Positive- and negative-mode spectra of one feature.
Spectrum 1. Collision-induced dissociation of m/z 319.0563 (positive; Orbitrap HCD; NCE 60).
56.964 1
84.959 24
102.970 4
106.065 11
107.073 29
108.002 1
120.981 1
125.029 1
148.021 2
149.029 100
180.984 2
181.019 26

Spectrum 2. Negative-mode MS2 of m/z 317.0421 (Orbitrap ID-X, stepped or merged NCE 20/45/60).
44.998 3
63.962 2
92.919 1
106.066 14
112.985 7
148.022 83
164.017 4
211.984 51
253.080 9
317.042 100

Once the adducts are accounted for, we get 318.0490 from 319.0563 as [M+H]+; 318.0494 from 317.0421 as [M-H]-.
Top-ranked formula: C15H14N2O2S2
Major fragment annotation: from the [M+H]+ precursor, 149.029 C8H7NS+, 107.073 C7H9N+, 106.065 C7H8N+
Structure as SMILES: Cc1nc2ccc(S(=O)(=O)Nc3ccccc3C)cc2s1
Exam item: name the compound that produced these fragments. 2-Methyl-N-(2-methylphenyl)-1,3-benzothiazole-6-sulfonamide
